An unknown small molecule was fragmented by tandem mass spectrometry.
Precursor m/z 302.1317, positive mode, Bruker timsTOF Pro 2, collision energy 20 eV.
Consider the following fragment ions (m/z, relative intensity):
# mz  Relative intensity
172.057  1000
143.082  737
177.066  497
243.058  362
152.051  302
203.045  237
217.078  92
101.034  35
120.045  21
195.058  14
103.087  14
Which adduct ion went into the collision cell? [M+H]+. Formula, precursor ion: C13H18F2N3O3+. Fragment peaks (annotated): 243.058 C10H9F2N2O3+, 177.066 C9H9N2O2+, 172.057 C8H8F2NO+, 152.051 C8H7FNO+, 143.082 C6H11N2O2+. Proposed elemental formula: C13H17F2N3O3. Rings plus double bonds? 6. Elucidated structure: CCCNC(=O)NC(=O)CNc1ccccc1OC(F)F.
